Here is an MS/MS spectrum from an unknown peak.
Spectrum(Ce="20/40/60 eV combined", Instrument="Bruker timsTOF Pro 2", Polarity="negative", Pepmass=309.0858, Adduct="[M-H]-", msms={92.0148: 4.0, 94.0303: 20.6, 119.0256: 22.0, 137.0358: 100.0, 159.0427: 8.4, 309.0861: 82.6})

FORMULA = C15H13F3N2O2
SMILES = O=C(NCCc1ccc(C(F)(F)F)cc1)c1cccnc1O
NAME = 2-hydroxy-N-{2-[4-(trifluoromethyl)phenyl]ethyl}pyridine-3-carboxamide
